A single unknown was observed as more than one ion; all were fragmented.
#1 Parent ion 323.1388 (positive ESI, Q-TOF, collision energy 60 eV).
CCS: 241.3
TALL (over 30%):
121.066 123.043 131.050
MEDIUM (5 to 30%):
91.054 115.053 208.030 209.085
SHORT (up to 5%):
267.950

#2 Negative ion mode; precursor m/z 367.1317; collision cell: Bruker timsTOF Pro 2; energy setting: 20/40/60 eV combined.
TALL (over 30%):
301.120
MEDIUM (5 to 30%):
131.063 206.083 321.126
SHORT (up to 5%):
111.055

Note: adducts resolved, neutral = 322.1315 from 323.1388 as [M+H]+, 322.1335 from 367.1317 as [M+HCOO]-.
Question: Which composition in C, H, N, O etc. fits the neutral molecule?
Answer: C16H19FN2O4
Question: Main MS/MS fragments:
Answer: from the [M+H]+ precursor, 209.085 C11H12FNO2+; 123.043 C7H7O2+; 115.053 C9H7+; 91.054 C7H7+
Question: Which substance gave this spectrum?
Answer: (2S,4R)-1-[3-(2,3-dihydro-1,4-benzodioxin-6-yl)propanoyl]-4-fluoropyrrolidine-2-carboxamide
Question: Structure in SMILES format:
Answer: NC(=O)C1CC(F)CN1C(=O)CCc1ccc2c(c1)OCCO2
